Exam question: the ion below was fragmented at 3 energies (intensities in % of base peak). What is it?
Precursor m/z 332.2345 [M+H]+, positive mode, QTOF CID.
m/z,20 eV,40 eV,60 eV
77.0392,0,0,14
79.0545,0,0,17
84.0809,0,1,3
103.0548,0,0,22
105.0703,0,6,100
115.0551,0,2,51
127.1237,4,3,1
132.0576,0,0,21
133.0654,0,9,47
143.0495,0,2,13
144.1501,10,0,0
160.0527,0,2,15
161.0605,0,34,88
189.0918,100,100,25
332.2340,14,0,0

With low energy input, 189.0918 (C12H13O2+) is the prominent product ion; with high energy input, 105.0703 (C8H9+) is.
Which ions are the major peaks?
189.0918 C12H13O2+; 161.0605 C10H9O2+; 144.1501 C7H18N3+; 143.0495 C10H7O+; 133.0654 C9H9O+; 115.0551 C9H7+; 105.0703 C8H9+; 103.0548 C8H7+
Elemental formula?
C19H29N3O2
What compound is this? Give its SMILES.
CCOc1cccc2cc(C(C)NCC3CN(C)CCN3C)oc12
